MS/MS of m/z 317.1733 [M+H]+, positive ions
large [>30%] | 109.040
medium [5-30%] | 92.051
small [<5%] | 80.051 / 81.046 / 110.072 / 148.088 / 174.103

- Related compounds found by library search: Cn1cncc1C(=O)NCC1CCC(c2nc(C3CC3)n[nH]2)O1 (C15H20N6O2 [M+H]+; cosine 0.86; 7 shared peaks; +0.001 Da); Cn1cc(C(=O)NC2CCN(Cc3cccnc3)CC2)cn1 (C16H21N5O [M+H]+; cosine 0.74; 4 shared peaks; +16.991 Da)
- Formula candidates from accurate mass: C17H23F3O2 (+3.2 ppm), C9H22F2N6O4 (-3.3 ppm), C15H20N6O2 (+4.0 ppm); 28 CHNOPSFCl formulas within 10 ppm
- Candidate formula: C15H20N6O2
- Assign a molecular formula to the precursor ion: C15H21N6O2+
- Which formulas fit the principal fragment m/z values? 174.103 C10H12N3+, 109.040 C5H5N2O+, 81.046 C4H5N2+, 80.051 C5H6N+
- Can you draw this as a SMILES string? Cn1nccc1C(=O)NCC1CCC(c2nc(C3CC3)n[nH]2)O1
- Which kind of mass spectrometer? Bruker timsTOF Pro 2
- CE: 60 eV
